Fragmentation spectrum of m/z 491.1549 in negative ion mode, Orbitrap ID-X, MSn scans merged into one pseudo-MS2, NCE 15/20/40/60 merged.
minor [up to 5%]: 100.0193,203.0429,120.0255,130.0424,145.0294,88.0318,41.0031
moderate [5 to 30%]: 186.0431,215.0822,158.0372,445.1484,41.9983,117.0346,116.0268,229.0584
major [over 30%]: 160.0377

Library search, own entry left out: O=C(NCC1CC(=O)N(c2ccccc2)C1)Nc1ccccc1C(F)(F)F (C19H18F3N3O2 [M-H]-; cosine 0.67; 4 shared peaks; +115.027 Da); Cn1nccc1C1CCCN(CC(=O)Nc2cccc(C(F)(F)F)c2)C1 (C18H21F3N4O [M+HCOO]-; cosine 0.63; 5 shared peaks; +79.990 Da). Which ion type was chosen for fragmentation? [M+HCOO]-. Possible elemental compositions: C22H21F3N4O3 (+0.3 ppm), C17H30ClF2N2O5P (+4.0 ppm), C11H23F5N6O7 (+4.2 ppm), C22H24F2N4O2S (-4.7 ppm); 120 CHNOPSFCl formulas within 5 ppm. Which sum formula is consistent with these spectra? C22H21F3N4O3. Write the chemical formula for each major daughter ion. 445.1484 C22H20F3N4O3-, 215.0822 C12H11N2O2-, 186.0431 C10H6N2O2-. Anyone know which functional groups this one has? urea, benzene ring, trifluoromethyl. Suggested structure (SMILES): CCOc1ccc(-c2ccc(=O)n(CCNC(=O)Nc3ccc(C(F)(F)F)cc3)n2)cc1.
